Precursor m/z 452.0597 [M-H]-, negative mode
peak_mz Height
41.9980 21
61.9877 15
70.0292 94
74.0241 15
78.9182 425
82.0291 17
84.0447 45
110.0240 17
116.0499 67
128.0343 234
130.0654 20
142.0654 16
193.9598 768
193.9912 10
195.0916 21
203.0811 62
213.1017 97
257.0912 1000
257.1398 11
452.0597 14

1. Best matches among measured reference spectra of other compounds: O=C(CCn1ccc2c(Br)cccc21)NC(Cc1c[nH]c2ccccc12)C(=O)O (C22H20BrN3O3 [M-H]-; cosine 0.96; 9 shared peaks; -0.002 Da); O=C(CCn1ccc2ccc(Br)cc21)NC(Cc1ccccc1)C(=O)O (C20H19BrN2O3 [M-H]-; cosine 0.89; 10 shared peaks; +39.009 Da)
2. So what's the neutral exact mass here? 453.0688
3. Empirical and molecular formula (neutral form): C22H20BrN3O3
4. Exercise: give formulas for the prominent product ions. 257.0912 C14H13N2O3-; 193.9598 C8H5BrN-; 78.9182 Br-
5. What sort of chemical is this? Organic acids and derivatives > Carboxylic acids and derivatives
6. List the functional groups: carboxylic acid, amide, benzene ring, indole, aryl bromide
7. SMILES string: O=C(CCn1ccc2ccc(Br)cc21)NC(Cc1c[nH]c2ccccc12)C(=O)O
8. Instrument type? Orbitrap ID-X
9. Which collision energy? merged NCE 20/30/60
